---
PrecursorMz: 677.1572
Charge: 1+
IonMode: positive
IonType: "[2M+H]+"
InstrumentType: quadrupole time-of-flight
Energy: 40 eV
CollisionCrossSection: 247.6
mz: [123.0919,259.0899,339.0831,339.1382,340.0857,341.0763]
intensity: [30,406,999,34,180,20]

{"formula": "C15H18N2O3S2", "rdbe": "8", "groups": "amide; sulfone; primary amine; benzene ring; pyrrolidine; thiophene", "smiles": "O=S(C)(=O)Cc1c(C(=O)N2CCC(N)C2)sc2ccccc12"}
